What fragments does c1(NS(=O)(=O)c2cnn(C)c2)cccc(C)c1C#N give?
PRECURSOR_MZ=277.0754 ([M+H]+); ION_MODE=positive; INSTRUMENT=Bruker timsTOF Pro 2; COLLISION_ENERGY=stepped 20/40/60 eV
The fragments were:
BEGIN PEAKS
* 77.0388 -> 24 = C6H5+
* 78.0342 -> 6
* 81.0451 -> 19 = C4H5N2+
* 82.0529 -> 25 = C4H6N2+
* 83.0606 -> 100 = C4H7N2+
* 97.0401 -> 7
* 104.0499 -> 47 = C7H6N+
* 131.0608 -> 75 = C8H7N2+
* 145.0071 -> 84 = C4H5N2O2S+
* 147.0024 -> 4 = C7H3N2S+
* 160.0066 -> 3
* 213.1135 -> 6
* 277.0754 -> 37 = C12H13N4O2S+
END PEAKS
CCS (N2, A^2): 160.2
